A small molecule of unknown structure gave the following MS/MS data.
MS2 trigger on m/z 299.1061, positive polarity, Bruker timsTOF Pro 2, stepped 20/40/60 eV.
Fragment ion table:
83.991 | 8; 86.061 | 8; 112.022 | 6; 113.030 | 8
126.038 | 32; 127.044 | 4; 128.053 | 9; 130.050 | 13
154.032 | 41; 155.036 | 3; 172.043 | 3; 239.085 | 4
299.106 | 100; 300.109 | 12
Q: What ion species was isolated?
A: [M+H]+
Q: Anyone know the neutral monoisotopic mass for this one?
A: 298.0987
Q: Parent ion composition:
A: C13H19N2O4S+
Q: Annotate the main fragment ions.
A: 154.032 C7H8NOS+; 130.050 C5H8NO3+; 128.053 C6H10NS+; 126.038 C6H8NS+; 86.061 C4H8NO+
Q: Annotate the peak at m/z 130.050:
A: C5H8NO3+
Q: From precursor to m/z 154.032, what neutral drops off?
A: C6H11NO3
Q: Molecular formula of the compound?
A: C13H18N2O4S
Q: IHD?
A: 6
Q: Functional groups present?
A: carboxylic acid, amide, morpholine, thiazole
Q: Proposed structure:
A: C1COCC(CC(=O)O)N1C(=O)c1cnc(C(C)C)s1
